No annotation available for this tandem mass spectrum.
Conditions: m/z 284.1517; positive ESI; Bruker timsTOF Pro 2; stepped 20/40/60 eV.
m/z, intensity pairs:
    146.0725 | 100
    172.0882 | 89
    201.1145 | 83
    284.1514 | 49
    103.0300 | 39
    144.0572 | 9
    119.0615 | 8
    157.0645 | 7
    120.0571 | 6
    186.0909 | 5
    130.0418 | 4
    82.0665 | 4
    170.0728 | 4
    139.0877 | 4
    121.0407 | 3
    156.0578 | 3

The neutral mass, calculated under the [M+H]+ assumption, is 284.1517 - 1.0073 = 283.1444 Da.
Neutral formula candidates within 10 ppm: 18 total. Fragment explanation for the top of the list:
C12H18FN5O2 -0.1 ppm, 47%
C13H22N3O2P -1.9 ppm, 67%
C15H17N5O +3.9 ppm, 100%
C12H21N5OS -8.0 ppm, 45%
C14H21NO5 +8.7 ppm, 54%
The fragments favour C15H17N5O (+3.9 ppm; RDBE 10).
Diagnostic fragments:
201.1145 C11H13N4+, loss of C4H5NO
172.0882 C10H10N3+, loss of C5H8N2O
146.0725 C8H8N3+, loss of C7H10N2O
144.0572 C8H6N3+, loss of C7H12N2O
120.0571 C6H6N3+, loss of C9H12N2O
119.0615 C7H7N2+, loss of C8H11N3O
103.0300 C6H3N2+, loss of C9H15N3O
Each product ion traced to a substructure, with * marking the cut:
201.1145 *CN1CCN(c2ccc(C#N)cn2)CC1
172.0882 *CCN(CC*)c1ccc(C#N)cn1
120.0571 *N(*)c1ccc(C#N)cn1
103.0300 *c1ccc(C#N)cn1
What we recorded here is 6-{4-[(5-methyl-1,2-oxazol-3-yl)methyl]piperazin-1-yl}pyridine-3-carbonitrile, with formula C15H17N5O and SMILES Cc1cc(CN2CCN(c3ccc(C#N)cn3)CC2)no1.
